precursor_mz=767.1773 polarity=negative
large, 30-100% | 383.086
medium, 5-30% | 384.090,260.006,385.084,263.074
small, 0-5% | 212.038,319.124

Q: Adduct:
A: [2M-H]-
Q: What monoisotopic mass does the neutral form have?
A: 384.0926
Q: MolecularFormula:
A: C15H20N4O4S2
Q: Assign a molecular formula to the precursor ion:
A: C30H39N8O8S4-
Q: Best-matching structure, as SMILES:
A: C1CC1NS(=O)(=O)c1ccc(S(=O)(=O)Nc2cc(C(C)C)n[nH]2)cc1
Q: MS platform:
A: Bruker timsTOF Pro 2
Q: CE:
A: 20/40/60 eV combined
Q: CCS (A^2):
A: 255.9
